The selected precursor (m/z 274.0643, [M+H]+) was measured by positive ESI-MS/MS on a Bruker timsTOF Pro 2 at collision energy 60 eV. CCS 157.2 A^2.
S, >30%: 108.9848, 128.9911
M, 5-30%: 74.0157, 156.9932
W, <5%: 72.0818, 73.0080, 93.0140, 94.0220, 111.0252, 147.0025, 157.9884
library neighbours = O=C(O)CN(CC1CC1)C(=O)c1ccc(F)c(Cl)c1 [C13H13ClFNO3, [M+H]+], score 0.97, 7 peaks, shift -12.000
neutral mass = 273.0568
formula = C12H13ClFNO3
fragments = 128.9911 C6H3ClF+, 94.0220 C6H3F+, 93.0140 C6H2F+
groups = carboxylic acid, amide, benzene ring, aryl fluoride, aryl chloride
smiles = CCC(C(=O)O)N(C)C(=O)c1ccc(Cl)c(F)c1
